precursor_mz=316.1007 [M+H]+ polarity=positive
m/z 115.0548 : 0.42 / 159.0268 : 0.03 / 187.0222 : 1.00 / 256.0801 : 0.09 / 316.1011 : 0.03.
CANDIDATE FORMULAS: C15H11F2N5O (+0.8 ppm), C17H17NO3S (+1.6 ppm), C12H18ClN5OS (+4.3 ppm), C11H18N5O2PS (+4.9 ppm); 50 CHNOPSFCl formulas within 10 ppm
FORMULA: C17H17NO3S
FRAGMENTS: 256.0801 C15H14NOS+; 187.0222 C11H7OS+; 159.0268 C10H7S+
GROUPS: ester; amide; methoxy; benzene ring; pyrrolidine; thiophene
NAME: methyl 1-(4-phenylthiophene-2-carbonyl)pyrrolidine-2-carboxylate
SMILES: COC(=O)C1CCCN1C(=O)c1cc(-c2ccccc2)cs1
INSTRUMENT: Bruker timsTOF Pro 2
COLLISION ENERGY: stepped 20/40/60 eV
CCS: 174.4
